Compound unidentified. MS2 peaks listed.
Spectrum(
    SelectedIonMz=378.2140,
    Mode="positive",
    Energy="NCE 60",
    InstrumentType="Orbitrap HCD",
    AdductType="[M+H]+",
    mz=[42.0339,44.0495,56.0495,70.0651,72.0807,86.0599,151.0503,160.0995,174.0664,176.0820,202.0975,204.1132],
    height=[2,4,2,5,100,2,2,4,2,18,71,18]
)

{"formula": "C18H27N5O4", "smiles": "C1CN(C)CCN1c1cc(CNC(=O)N2CCOC(C(=O)OC)C2)ccn1"}
